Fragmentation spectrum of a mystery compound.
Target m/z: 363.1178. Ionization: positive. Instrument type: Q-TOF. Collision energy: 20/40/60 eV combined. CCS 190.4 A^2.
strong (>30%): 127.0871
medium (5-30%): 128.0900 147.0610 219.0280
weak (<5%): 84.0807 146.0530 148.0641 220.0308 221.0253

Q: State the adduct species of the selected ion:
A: [M+H]+
Q: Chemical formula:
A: C18H19FN2O3S
Q: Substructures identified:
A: amide; carbamate; benzene ring; thiophene; aryl fluoride
Q: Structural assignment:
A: O1CCN(CCCNC(=O)c2cc(C)c(-c3ccc(F)cc3)s2)C1=O
